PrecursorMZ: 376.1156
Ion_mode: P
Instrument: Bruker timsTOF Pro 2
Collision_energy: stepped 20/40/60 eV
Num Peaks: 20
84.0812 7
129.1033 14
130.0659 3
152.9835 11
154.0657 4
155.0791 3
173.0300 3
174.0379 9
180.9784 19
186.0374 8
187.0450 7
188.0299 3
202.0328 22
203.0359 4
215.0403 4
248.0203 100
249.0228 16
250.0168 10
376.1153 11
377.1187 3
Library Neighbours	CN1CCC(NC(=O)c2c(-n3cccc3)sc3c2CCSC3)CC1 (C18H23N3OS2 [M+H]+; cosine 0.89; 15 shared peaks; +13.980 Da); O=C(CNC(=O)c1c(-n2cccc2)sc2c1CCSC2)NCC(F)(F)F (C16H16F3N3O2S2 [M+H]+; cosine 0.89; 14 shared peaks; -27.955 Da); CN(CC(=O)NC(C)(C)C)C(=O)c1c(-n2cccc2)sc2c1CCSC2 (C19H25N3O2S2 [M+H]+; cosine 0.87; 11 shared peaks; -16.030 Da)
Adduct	[M+H]+
Formula	C18H21N3O2S2
Groups	amide, lactam, thioether, thiophene
Smiles	O=C(NC1CCCCNC1=O)c1c(-n2cccc2)sc2c1CCSC2
